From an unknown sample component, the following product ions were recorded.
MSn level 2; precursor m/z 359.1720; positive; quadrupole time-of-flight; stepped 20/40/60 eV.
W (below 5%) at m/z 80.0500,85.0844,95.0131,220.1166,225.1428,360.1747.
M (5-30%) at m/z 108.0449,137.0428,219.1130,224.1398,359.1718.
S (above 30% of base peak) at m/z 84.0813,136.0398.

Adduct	[M+H]+
Diagnostic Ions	84.0813 = tetrahydropyridinium (piperidine type)
Formula	C18H22N4O4
Rdbe	10
Smiles	Cc1nc(O)ccc1C(=O)N1CCCCC1c1nnc(C2CCCO2)o1
